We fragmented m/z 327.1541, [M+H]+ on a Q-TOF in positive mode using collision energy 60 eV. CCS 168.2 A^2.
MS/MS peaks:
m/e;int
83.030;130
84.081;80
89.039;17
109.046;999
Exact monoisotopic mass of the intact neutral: 326.1464. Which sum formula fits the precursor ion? C16H24FN2O2S+. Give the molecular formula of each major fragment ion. 109.046 C7H6F+, 84.081 C5H10N+. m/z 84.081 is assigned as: C5H10N+. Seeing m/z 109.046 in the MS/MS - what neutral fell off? C9H18N2O2S. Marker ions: 109.046 = fluorobenzyl. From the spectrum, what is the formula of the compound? C16H23FN2O2S. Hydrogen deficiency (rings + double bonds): 6. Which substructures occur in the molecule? tertiary amine; sulfonamide; benzene ring; pyrrolidine; aryl fluoride. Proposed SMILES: O=S(=O)(Cc1ccc(F)cc1)N1CCCC1CN1CCCC1. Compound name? 1-[(4-fluorophenyl)methanesulfonyl]-2-[(pyrrolidin-1-yl)methyl]pyrrolidine.
